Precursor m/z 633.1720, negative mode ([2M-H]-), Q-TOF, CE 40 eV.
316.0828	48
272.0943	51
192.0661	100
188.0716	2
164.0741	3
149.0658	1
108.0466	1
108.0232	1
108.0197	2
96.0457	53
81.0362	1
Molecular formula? C16H15NO6. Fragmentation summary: 316.0828 C16H14NO6-, 272.0943 C15H14NO4-, 192.0661 C10H10NO3-, 96.0457 C5H6NO-. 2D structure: c1cc(CNC(=O)C2Oc3ccccc3OC2C)oc1C(=O)O.
